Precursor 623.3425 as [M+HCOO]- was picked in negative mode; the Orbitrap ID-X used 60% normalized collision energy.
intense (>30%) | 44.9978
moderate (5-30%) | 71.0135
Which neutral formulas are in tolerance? C30H53Cl2F5 (-0.3 ppm), C32H50O9 (-2.1 ppm), C26H54ClF2N2O5P (+2.8 ppm), C29H52F6S2 (+4.9 ppm), C26H51F4N2O5P (-5.0 ppm); 129 CHNOPSFCl formulas within 5 ppm
Identify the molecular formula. C32H50O9
Which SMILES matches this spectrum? CC1CCC2(OC1)OC1CC3C4CC=C5CC(O)CC(OC6OCC(O)C(O)C6O)C5(C)C4CCC3(C)C1(O)C2C
